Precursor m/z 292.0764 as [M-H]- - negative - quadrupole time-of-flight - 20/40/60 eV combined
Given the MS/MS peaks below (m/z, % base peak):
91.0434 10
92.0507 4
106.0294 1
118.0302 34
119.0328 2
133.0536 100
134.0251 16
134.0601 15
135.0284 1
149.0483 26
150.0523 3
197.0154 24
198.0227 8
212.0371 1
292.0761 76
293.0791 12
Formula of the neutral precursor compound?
C13H15N3O3S
Propose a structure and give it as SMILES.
CC(=O)Nc1ccc(S(=O)(=O)N(CC#N)C2CC2)cc1
